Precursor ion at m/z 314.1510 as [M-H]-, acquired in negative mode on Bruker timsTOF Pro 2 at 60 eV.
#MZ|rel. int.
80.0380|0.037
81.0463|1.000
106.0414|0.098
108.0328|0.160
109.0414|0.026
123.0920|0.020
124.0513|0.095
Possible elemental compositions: C17H21N3O3 (0.0 ppm), C10H26N3O6P (+7.5 ppm), C15H20F3N3O (+7.7 ppm); 34 CHNOPSFCl formulas within 10 ppm
MolecularFormula: C17H21N3O3
Can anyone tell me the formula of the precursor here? C17H20N3O3-
Peak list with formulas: 124.0513 C5H6N3O-; 108.0328 C5H4N2O-; 106.0414 C5H4N3-; 81.0463 C4H5N2-; 80.0380 C4H4N2-
Double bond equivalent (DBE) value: 9
Elucidated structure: Cc1nn(C(C)C)cc1C(=O)NCCc1ccc(C(=O)O)cc1
Structure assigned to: 4-(2-{[3-methyl-1-(propan-2-yl)-1H-pyrazol-4-yl]formamido}ethyl)benzoic acid
